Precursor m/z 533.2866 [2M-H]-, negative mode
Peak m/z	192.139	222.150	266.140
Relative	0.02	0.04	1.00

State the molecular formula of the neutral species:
C14H21NO4
Fragment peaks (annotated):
266.140 C14H20NO4-, 222.150 C13H20NO2-
SMILES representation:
CCC1(C(=O)N2CCC3(CC2)CC3C(=O)O)COC1
Instrument:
Bruker timsTOF Pro 2
Which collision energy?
40 eV
CCS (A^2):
228.4
